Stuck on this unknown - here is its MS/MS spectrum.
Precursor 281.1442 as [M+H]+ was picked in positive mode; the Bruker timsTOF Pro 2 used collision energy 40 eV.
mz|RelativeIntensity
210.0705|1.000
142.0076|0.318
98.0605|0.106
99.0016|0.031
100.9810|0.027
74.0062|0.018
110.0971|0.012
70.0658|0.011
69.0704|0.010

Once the [M+H]+ adduct is accounted for, M = 281.1442 - 1.0073 = 280.1369 Da.
Formula: C13H20N4OS, +4.1 ppm, RDBE 6 (one of 19 candidates at 10 ppm).
Proposed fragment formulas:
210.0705 C9H12N3OS+, loss of C4H9N
142.0076 C4H4N3OS+, loss of C9H17N
99.0016 C3H3N2S+, loss of C10H18N2O
98.0605 C5H8NO+, loss of C8H13N3S
Substructures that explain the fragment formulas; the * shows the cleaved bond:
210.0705 *C(=O)Nc1nnc(CC2CCCC2)s1
142.0076 *Cc1nnc(NC(*)=O)s1
99.0016 *Cc1nnc(*)s1
98.0605 *C(=O)N(C)CC=C
Solution: 1-[5-(cyclopentylmethyl)-1,3,4-thiadiazol-2-yl]-3-methyl-3-(prop-2-en-1-yl)urea (C13H20N4OS), SMILES C=CCN(C)C(=O)Nc1nnc(CC2CCCC2)s1.
